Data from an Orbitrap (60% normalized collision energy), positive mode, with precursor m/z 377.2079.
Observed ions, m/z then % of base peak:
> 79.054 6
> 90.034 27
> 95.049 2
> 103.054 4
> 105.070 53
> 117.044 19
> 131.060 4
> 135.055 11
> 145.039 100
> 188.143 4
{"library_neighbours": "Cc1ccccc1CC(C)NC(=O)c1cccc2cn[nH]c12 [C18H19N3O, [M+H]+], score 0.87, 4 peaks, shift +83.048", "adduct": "[M+H]+", "neutral_mass": "376.2012", "formula": "C21H24N6O", "fragments": "188.143 C13H18N+, 105.070 C8H9+, 103.054 C8H7+, 90.034 C6H4N+, 79.054 C6H7+", "groups": "amide, tertiary amine, benzene ring, pyrrolidine", "smiles": "O=C(NCC1CCN(CCc2ccccc2)C1)c1ccc(-n2cnnn2)cc1"}
